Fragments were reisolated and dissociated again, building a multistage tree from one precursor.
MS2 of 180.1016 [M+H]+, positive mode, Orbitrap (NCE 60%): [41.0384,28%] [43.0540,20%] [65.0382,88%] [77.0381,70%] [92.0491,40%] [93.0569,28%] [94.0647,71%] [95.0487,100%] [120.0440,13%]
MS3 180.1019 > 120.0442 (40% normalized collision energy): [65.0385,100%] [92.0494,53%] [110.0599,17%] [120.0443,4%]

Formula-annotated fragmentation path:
C10H14NO2+ -(C3H8O)-> C7H6NO+
Formula	C10H13NO2
Smiles	c1(C(=O)O)cccc(NC(C)C)c1
